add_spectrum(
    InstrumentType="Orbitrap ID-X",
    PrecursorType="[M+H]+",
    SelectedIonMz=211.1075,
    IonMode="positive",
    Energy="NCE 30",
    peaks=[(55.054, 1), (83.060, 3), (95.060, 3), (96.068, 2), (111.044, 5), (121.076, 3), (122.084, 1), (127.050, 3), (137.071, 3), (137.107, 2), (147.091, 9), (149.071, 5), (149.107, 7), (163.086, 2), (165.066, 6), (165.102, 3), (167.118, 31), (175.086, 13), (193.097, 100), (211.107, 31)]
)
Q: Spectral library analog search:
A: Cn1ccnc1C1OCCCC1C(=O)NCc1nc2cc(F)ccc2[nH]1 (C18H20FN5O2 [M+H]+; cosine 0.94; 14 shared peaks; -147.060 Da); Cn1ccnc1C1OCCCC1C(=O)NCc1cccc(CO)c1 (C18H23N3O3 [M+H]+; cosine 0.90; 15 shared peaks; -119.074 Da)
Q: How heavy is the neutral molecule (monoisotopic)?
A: 210.1004
Q: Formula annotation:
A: C10H14N2O3
Q: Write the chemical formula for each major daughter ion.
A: 193.097 C10H13N2O2+, 175.086 C10H11N2O+, 167.118 C9H15N2O+, 149.107 C9H13N2+, 147.091 C9H11N2+
Q: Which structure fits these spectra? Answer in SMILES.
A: C(=O)(O)C1CCCOC1c1nccn1C
